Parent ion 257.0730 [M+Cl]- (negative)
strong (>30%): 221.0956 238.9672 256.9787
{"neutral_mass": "222.1038", "candidate_formulas": "C8H18N2O3S (-1.0 ppm), C6H12F2N6O (-2.1 ppm), C9H11FN6 (+3.0 ppm); 5 CHNOPSFCl formulas within 5 ppm", "formula": "C8H18N2O3S", "smiles": "CCCCS(=N)(=O)CCC(N)C(=O)O", "name": "l-buthionine sulfoximine", "instrument": "Orbitrap ID-X", "collision_energy": "NCE 15%"}
